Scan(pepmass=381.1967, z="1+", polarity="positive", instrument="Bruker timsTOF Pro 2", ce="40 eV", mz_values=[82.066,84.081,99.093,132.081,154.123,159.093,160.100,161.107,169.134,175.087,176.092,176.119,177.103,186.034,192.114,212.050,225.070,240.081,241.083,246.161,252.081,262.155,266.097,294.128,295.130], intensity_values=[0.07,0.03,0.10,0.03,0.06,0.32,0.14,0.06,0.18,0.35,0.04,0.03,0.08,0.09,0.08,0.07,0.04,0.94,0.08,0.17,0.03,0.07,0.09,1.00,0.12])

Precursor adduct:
[M+H]+
Give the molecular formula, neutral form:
C18H28N4O3S
Give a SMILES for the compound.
c1(N2CCCC(NC(=O)CCC)C2)ccc(S(=O)(=O)NCC2CC2)cn1
